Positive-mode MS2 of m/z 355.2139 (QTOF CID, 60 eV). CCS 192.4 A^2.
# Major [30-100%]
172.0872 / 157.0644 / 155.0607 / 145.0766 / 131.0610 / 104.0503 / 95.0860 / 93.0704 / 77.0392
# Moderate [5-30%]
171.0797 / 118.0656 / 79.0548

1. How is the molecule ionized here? [M+H]+
2. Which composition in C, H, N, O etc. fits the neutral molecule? C20H26N4O2
3. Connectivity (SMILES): Cn1cc(Nc2cccc(C(=O)NC3CCOC4(CCCC4)C3)c2)cn1
